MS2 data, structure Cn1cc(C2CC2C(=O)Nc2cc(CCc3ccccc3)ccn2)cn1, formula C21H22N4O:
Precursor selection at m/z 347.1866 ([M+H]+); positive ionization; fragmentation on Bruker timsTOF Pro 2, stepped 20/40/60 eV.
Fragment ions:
strong (>30%): 347.188 265.135 108.069 199.123 121.077 237.139
medium (5-30%): 146.084 149.071 94.066 80.050 145.076
CCS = 192.8
